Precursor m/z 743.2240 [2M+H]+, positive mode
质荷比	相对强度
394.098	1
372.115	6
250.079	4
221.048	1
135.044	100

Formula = C19H15F2N3O3
Fragments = 372.115 C19H16F2N3O3+; 250.079 C12H10F2N3O+; 135.044 C8H7O2+
Rdbe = 13
Groups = amide, benzene ring, pyrazole, aryl fluoride
Smiles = Cc1cn(-c2c(F)cccc2F)nc1C(=O)NCc1ccc2c(c1)OCO2
Instrument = Bruker timsTOF Pro 2
Collision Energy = 40 eV
Ccs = 264.9
